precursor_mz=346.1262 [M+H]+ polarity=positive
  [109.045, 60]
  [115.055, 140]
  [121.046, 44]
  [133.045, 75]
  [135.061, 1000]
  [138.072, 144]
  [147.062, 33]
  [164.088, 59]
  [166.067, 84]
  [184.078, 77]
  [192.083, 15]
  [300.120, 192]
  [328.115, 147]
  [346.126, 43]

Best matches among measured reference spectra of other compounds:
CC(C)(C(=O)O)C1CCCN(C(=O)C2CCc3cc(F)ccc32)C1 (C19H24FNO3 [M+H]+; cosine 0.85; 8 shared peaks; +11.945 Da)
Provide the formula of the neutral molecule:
C19H17F2NO3
Formula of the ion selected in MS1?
C19H18F2NO3+
Present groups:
carboxylic acid, amide, benzene ring, aryl fluoride
SMILES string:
O=C(O)C(CNC(=O)C1CCc2cc(F)ccc21)c1ccc(F)cc1
Which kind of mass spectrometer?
Bruker timsTOF Pro 2
CE:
stepped 20/40/60 eV
